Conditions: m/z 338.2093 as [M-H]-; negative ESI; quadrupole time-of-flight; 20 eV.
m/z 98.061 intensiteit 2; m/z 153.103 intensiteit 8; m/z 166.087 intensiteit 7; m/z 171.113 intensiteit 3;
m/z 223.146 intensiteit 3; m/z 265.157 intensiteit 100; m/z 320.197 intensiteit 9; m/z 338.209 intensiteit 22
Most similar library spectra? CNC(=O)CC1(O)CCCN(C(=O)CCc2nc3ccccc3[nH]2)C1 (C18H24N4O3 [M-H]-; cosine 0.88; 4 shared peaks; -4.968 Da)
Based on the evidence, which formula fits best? C17H29N3O4
Note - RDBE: 5
Structure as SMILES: O=C(N1CCCC(O)(CC(=O)NC)C1)C1(NC(C)=O)CCCCC1
